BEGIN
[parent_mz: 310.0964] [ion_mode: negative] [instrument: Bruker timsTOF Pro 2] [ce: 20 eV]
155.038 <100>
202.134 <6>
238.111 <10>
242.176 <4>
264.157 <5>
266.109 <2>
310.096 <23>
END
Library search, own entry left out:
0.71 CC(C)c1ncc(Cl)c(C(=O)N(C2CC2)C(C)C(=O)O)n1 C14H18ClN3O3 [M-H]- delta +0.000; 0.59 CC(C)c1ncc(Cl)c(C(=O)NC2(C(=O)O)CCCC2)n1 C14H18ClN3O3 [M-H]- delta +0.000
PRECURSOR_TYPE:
[M-H]-
Formula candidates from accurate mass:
C14H18ClN3O3 (0.0 ppm), C11H17F3N3O2P (+8.4 ppm), C14H18ClF4N (-8.7 ppm); 37 CHNOPSFCl formulas within 10 ppm
MolecularFormula:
C14H18ClN3O3
Annotate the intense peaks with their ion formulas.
238.111 C12H17ClN3-; 202.134 C12H16N3-; 155.038 C7H8ClN2-
Note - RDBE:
7
Deduced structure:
CC(C)c1ncc(Cl)c(C(=O)N2CCCCC2C(=O)O)n1
